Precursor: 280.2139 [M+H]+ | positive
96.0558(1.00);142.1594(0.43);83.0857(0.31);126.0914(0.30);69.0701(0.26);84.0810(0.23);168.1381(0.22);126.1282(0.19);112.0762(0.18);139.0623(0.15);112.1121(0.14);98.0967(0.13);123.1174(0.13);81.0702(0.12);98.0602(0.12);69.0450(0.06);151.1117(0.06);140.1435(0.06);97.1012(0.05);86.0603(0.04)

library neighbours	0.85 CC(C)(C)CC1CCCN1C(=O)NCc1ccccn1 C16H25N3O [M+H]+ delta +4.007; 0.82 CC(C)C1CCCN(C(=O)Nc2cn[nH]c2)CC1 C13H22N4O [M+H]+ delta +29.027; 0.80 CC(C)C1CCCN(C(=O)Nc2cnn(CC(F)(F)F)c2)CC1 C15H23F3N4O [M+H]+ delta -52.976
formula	C14H25N5O
fragments	168.1381 C10H18NO+, 142.1594 C9H20N+, 126.1282 C8H16N+, 126.0914 C7H12NO+, 96.0558 C4H6N3+, 84.0810 C5H10N+, 83.0857 C6H11+, 69.0701 C5H9+
groups	urea
smiles	CC(C)C1CCCN(C(=O)NCc2ncn(C)n2)CC1
instrument	Bruker timsTOF Pro 2
collision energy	40 eV
ccs	169.9
